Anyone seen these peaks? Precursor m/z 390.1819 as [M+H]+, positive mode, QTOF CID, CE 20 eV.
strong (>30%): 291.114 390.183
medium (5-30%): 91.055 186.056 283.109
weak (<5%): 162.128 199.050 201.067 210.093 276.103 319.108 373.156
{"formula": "C23H23N3O3", "smiles": "O=C1c2ccccc2N2C(=O)CCC2(C(=O)NCC2CC2)N1Cc1ccccc1"}
